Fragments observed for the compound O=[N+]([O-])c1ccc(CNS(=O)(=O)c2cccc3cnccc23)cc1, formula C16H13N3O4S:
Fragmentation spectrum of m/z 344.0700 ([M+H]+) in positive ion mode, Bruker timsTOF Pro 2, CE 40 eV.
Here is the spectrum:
{105.058, 5} (C7H7N+)
{117.058, 7}
{128.051, 4} (C9H6N+)
{129.058, 100} (C9H7N+)
{130.066, 51} (C9H8N+)
{144.069, 20}
{145.056, 16}
{146.061, 81}
{194.028, 21} (C9H8NO2S+)
{298.078, 72} (C16H14N2O2S+)
{344.071, 23} (C16H14N3O4S+)
Ion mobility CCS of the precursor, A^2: 168.6
